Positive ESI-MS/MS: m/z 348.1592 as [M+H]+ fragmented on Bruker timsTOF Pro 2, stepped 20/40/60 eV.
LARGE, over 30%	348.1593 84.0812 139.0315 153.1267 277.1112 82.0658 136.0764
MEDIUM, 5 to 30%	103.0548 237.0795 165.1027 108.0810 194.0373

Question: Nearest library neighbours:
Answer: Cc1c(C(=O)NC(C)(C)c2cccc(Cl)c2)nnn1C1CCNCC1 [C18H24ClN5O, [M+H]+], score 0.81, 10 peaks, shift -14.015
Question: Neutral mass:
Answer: 347.1513
Question: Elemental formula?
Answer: C17H22ClN5O
Question: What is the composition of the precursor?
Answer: C17H23ClN5O+
Question: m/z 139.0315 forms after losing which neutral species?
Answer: C9H15N5O
Question: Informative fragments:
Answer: 84.0812 = tetrahydropyridinium (piperidine type)
Question: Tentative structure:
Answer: Cc1c(C(=O)NC(C)c2cccc(Cl)c2)nnn1C1CCNCC1
